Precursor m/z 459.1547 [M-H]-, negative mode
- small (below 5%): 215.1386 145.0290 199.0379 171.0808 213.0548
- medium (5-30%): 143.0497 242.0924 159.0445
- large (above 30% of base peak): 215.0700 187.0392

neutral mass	460.1634
candidate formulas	C19H21FN8O5 (+0.2 ppm), C16H34Cl2N6OS2 (+1.6 ppm), C26H24N2O6 (-3.2 ppm); 136 CHNOPSFCl formulas within 5 ppm
formula	C26H24N2O6
fragments	215.0700 C13H11O3-; 187.0392 C11H7O3-; 143.0497 C10H7O-
class	Organic acids and derivatives > Carboxylic acids and derivatives
groups	carboxylic acid; amide; benzene ring; indole
smiles	c12c(c3ccc(OCC(=O)NC(Cc4c[nH]c5ccccc45)C(=O)O)cc3oc1=O)CCCC2
instrument	Orbitrap ID-X, MSn scans merged into one pseudo-MS2
collision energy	NCE 20/30/40/60 merged
